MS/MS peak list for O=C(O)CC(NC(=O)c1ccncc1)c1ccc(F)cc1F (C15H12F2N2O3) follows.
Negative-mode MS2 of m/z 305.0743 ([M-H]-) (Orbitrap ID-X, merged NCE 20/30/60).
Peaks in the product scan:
-----
(41.9981) 55
(121.0402) 100
(137.0403) 20
(305.0737) 5
-----
